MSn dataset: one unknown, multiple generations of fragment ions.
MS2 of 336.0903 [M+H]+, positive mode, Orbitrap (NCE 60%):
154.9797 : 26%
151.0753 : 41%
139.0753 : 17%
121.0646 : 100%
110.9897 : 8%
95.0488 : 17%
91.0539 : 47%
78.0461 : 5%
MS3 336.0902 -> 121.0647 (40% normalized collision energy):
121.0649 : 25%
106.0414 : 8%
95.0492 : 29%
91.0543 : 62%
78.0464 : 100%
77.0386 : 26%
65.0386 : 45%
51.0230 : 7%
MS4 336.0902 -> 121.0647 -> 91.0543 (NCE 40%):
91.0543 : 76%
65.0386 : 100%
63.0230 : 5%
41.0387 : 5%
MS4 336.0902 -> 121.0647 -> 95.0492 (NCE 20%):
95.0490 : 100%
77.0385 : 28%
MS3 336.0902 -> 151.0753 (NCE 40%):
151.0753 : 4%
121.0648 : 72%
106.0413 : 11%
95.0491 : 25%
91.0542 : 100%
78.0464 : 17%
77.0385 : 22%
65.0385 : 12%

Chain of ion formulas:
C16H18NO5S+ -(C8H9NO4S)-> C8H9O+ -(CH2O)-> C7H7+
C16H18NO5S+ -(C8H9NO4S)-> C8H9O+ -(C2H2)-> C6H7O+
C16H18NO5S+ -(C7H7NO3S)-> C9H11O2+
Elemental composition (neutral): C16H17NO5S. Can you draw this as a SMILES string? C(=O)(O)c1ccc(C(=O)N(C)Cc2ccc(OC)cc2OC)s1.
